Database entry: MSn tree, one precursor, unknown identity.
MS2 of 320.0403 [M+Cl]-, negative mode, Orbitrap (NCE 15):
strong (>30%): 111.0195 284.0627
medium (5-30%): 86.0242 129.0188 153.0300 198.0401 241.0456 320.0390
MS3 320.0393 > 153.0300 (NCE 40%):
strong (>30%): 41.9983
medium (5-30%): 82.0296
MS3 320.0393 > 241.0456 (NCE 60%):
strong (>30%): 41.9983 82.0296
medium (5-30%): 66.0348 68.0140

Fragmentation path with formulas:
C9H11ClN5O6- -(C3H6ClN3O3)-> C6H5N2O3-
C9H11ClN5O6- -(ClH2N3)-> C9H9N2O6-
Q: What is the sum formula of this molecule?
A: C9H11N5O6
Q: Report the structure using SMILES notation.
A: c1(=O)[nH]c(=O)ccn1C1OC(CO)(N=[N+]=[N-])C(O)C1O
